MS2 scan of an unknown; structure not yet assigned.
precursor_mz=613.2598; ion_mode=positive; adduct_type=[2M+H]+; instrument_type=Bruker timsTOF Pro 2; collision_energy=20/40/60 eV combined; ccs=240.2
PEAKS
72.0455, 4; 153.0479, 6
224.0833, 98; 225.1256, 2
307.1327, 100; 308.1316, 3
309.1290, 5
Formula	C15H19ClN4O
Groups	amide; benzene ring; aryl chloride
Smiles	c1(C(C)(C)C(=O)NCCn2cnnc2C)cccc(Cl)c1
